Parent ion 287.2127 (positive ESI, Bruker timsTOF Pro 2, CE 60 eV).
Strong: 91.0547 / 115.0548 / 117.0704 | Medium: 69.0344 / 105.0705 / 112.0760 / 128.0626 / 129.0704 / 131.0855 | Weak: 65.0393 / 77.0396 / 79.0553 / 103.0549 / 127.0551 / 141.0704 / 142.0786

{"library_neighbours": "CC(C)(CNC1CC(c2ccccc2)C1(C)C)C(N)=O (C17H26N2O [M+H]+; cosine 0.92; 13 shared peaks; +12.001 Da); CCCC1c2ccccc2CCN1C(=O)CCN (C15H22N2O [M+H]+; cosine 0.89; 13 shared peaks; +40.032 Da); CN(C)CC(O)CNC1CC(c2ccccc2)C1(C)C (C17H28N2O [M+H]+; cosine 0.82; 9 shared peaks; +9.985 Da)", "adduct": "[M+H]+", "candidate_formulas": "C18H26N2O (+3.2 ppm), C13H26F4N2 (+7.7 ppm), C11H23FN8 (+8.6 ppm); 8 CHNOPSFCl formulas within 10 ppm", "formula": "C18H26N2O", "fragments": "129.0704 C10H9+; 128.0626 C10H8+; 117.0704 C9H9+; 115.0548 C9H7+; 112.0760 C6H10NO+; 105.0705 C8H9+; 91.0547 C7H7+; 69.0344 C4H5O+", "groups": "amide, secondary amine, benzene ring", "smiles": "CC1(C)C(NCCNC(=O)C2CC2)CC1c1ccccc1"}
